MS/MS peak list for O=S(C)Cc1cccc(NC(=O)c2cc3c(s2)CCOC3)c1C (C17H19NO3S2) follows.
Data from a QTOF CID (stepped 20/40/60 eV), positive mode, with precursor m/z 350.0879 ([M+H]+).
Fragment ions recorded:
│ Peak m/z │ Int. (%) │ Annotation │
│ 109.0118 │ 11 │ C6H5S+ │
│ 137.0063 │ 37 │ C7H5OS+ │
│ 146.0608 │ 11 │ C9H8NO+ │
│ 167.0167 │ 57 │ C8H7O2S+ │
│ 224.1073 │ 3 │  │
│ 256.0775 │ 3 │ C15H14NOS+ │
│ 286.0901 │ 100 │ C16H16NO2S+ │
Collision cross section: 181.8
